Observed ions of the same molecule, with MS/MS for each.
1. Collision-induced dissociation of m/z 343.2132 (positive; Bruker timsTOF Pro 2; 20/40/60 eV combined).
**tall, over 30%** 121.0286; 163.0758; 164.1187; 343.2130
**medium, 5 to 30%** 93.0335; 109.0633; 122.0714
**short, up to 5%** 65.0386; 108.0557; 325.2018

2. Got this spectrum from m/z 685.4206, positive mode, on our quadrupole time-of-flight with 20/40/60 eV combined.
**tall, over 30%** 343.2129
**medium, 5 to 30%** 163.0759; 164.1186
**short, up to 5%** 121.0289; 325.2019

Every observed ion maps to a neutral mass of 342.2059 from 343.2132 as [M+H]+, 342.2067 from 685.4206 as [2M+H]+.
FORMULA	C19H26N4O2
FRAGMENTS	from the [2M+H]+ precursor, 343.2129 C19H27N4O2+; 325.2019 C19H25N4O+; 164.1186 C9H14N3+; 163.0759 C10H11O2+
SMILES	CCCOc1ccc(C(=O)NCCc2nnc3n2CCCCC3)cc1
